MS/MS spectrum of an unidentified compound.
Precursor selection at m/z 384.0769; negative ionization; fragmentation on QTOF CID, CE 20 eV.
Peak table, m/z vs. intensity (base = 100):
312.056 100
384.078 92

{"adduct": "[M-H]-", "formula": "C18H21Cl2NO4", "smiles": "O=C(O)CCN(C(=O)C1CC1c1ccc(Cl)cc1Cl)C1CCOCC1"}
